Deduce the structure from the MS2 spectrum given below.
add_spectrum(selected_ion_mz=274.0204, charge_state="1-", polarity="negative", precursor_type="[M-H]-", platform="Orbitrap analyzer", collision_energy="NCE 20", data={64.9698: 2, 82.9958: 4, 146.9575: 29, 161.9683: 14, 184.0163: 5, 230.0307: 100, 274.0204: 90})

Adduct [M-H]- -> M = 274.0204 + 1.0073 = 275.0277 Da
The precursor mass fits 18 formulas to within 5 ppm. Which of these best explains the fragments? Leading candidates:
C6H9F3N3O4P -2.2 ppm, 74%
C7H9ClF3N3O3 -2.8 ppm, 74%
C10H13NO4S2 -3.4 ppm, 97%
C8H13ClF2NO3P -4.7 ppm, 93%
Annotation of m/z 64.9698 as HO2S- requires C10H13NO4S2; C8H13ClF2NO3P cannot supply it.
On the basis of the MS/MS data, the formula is C10H13NO4S2 (-3.4 ppm; 5 rings and double bonds).
Candidate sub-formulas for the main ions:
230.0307 C9H12NO2S2-, loss of carbon dioxide (CO2)
161.9683 C4H4NO2S2-, loss of C6H8O2
146.9575 C4H3O2S2-, loss of C6H9NO2
82.9958 C4H3S-, loss of C6H9NO4S
These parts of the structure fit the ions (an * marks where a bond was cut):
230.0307 *C1CCN(S(=O)(=O)c2cccs2)CC1
161.9683 *N(*)S(=O)(=O)c1cccs1
146.9575 *S(=O)(=O)c1cccs1
82.9958 *c1cccs1
The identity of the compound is O=C(O)C1CCN(S(=O)(=O)c2cccs2)CC1, formula C10H13NO4S2.
